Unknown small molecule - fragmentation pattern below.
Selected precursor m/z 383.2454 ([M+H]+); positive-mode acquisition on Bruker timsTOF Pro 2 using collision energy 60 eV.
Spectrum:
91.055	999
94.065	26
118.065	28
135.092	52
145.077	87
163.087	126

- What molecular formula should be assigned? C22H30N4O2
- Give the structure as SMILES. Cc1ncc(C(=O)N(C)CC2(O)CCN(Cc3ccccc3)C2)c(C(C)C)n1
- Name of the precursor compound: N-[(1-benzyl-3-hydroxypyrrolidin-3-yl)methyl]-N,2-dimethyl-4-(propan-2-yl)pyrimidine-5-carboxamide
